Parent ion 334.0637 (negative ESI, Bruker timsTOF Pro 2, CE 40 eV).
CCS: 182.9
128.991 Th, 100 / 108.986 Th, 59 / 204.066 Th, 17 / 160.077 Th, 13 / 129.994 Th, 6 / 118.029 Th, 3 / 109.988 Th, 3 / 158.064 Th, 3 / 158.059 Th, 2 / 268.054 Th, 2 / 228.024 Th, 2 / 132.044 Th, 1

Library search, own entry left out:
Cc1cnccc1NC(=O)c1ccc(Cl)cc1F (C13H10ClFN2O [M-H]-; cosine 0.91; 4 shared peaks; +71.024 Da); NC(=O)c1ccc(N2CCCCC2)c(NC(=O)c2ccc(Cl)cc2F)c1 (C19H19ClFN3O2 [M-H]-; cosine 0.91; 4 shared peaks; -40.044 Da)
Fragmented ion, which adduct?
[M-H]-
Top-ranked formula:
C17H15ClFNO3
Major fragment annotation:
204.066 C11H10NO3-; 160.077 C10H10NO-; 128.991 C6H3ClF-; 118.029 C7H4NO-; 108.986 C6H2Cl-
RDB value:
10
Which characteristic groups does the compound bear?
carboxylic acid, amide, benzene ring, aryl fluoride, aryl chloride
Inferred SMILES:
CC(Cc1ccc(NC(=O)c2ccc(Cl)cc2F)cc1)C(=O)O
